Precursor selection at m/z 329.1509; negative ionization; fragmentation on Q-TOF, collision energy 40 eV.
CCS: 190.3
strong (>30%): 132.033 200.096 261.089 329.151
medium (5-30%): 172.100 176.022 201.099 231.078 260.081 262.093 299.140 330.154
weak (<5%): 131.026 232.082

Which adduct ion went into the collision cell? [M-H]-. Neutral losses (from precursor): CH2O (formaldehyde) to 299.140. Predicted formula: C18H22N2O4. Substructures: ester, benzene ring, imidazole. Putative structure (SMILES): CC1(COC(=O)c2ccc3c(c2)[nH]c(=O)n3C2CCCC2)COC1. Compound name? (3-methyloxetan-3-yl)methyl 1-cyclopentyl-2-oxo-2,3-dihydro-1H-1,3-benzodiazole-5-carboxylate.
